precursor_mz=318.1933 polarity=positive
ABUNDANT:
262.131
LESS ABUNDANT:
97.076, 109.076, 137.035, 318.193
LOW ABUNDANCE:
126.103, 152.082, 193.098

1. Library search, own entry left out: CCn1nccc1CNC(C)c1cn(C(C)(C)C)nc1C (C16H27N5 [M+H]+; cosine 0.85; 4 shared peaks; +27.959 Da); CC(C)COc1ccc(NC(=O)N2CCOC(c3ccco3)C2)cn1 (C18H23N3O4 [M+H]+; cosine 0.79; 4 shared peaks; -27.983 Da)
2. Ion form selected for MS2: [M+H]+
3. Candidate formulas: C8H25ClFN9O (+1.8 ppm), C16H23N5O2 (+2.7 ppm), C16H31NOS2 (+4.2 ppm), C10H25F2N5O4 (-4.5 ppm), C11H24ClN9 (+5.4 ppm); 15 CHNOPSFCl formulas within 10 ppm
4. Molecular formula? C16H23N5O2
5. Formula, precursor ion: C16H24N5O2+
6. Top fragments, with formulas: 262.131 C12H16N5O2+, 109.076 C6H9N2+, 97.076 C5H9N2+
7. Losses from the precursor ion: C4H8 (butene) to 262.131
8. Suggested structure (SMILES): Cc1c(CNC(=O)Nc2ccc(OCC(C)C)nc2)cnn1C
9. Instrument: Bruker timsTOF Pro 2
10. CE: 20 eV
11. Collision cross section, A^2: 185.9
